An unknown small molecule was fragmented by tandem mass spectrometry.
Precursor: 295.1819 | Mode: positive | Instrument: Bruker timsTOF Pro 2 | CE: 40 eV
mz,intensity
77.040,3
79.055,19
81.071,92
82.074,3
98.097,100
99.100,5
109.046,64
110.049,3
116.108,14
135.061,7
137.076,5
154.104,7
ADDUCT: [M+H]+
NEUTRAL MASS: 294.1744
PRECURSOR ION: C16H24FN2O2+
FORMULA: C16H23FN2O2
RDBE: 6
SMILES: O=C(NCCCc1cccc(F)c1)NCC1CCCC1O
